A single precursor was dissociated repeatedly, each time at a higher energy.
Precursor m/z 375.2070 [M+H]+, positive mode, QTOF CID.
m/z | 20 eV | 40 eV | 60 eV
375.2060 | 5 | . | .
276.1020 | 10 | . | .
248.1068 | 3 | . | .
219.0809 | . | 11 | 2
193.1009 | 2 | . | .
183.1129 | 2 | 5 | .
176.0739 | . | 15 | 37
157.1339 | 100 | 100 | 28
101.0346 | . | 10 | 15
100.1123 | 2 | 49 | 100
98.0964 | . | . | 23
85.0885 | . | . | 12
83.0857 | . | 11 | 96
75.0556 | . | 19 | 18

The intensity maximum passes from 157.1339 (C8H17N2O+) at low energy to 100.1123 (C6H14N+) at high energy.
Question: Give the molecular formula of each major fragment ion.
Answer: 276.1020 C10H18N3O4S+; 176.0739 C7H14NO2S+; 157.1339 C8H17N2O+; 101.0346 C3H5N2O2+; 100.1123 C6H14N+; 98.0964 C6H12N+; 85.0885 C5H11N+; 83.0857 C6H11+
Question: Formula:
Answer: C16H30N4O4S
Question: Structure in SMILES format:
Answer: CS(=O)(=O)N1CCC(CNC(=O)NCC(=O)NC2CCCCC2)CC1
